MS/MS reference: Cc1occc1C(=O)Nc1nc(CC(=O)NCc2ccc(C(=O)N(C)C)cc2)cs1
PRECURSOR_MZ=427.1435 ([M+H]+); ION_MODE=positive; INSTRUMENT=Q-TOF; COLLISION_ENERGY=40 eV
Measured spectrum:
strong (>30%): 109.0288 [C6H5O2+] 162.0918 [C10H12NO+]
medium (5-30%): 134.0969 [C9H12N+] 179.1184 [C10H15N2O+] 105.0704
weak (<5%): 221.0384 249.0323 [C11H9N2O3S+] 199.0756 131.0497 [C9H7O+] 134.0603 [C8H8NO+] 91.0545 [C7H7+] 382.0863 [C19H16N3O4S+]
CCS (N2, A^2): 189.4
